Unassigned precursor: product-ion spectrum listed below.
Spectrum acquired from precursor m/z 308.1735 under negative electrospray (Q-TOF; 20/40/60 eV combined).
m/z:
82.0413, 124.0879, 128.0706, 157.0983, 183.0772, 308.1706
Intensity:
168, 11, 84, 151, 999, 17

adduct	[M-H]-
formula	C14H23N5O3
smiles	CCCn1nccc1NC(=O)NCC1(C(N)=O)CCOCC1
